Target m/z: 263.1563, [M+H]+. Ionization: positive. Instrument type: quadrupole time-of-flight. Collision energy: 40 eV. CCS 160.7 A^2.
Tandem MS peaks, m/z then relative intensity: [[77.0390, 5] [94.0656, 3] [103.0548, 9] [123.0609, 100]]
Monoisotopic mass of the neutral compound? 262.1481. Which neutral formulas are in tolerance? C17H23Cl (+0.7 ppm), C15H19FN2O (+3.4 ppm), C8H16F2N8 (+9.2 ppm); 10 CHNOPSFCl formulas within 10 ppm. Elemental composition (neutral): C15H19FN2O. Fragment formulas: 123.0609 C8H8F+; 103.0548 C8H7+; 77.0390 C6H5+. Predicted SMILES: C1CNC(=O)C12CCCN2Cc1ccc(F)c(C)c1.
